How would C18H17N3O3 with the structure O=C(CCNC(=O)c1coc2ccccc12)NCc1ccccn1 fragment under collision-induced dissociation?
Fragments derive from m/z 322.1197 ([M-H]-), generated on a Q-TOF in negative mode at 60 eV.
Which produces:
strong (>30%): 117.0349
medium (5-30%): 144.0460 92.0508
